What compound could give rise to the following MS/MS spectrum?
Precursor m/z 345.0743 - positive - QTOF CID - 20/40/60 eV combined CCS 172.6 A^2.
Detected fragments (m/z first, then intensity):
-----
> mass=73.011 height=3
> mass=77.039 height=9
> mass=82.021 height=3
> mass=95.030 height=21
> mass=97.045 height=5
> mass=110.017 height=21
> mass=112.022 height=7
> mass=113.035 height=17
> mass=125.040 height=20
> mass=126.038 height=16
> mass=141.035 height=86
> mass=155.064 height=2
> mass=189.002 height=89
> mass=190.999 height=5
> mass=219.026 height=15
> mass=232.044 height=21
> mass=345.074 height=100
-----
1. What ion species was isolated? [M+H]+
2. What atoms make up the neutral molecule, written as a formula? C14H17FN2O3S2
3. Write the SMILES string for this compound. COc1ccc(S(=O)(=O)N(C)CCc2ncc(C)s2)c(F)c1
4. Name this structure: 2-fluoro-4-methoxy-N-methyl-N-[2-(5-methyl-1,3-thiazol-2-yl)ethyl]benzene-1-sulfonamide
